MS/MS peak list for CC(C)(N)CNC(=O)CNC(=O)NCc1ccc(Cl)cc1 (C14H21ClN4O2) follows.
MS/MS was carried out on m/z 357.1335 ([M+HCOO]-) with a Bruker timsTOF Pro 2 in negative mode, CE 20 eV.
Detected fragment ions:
144.1142 / 53 C6H14N3O-
170.0934 / 5 C7H12N3O2-
311.1287 / 100 C14H20ClN4O2-
Ion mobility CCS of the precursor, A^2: 184.8
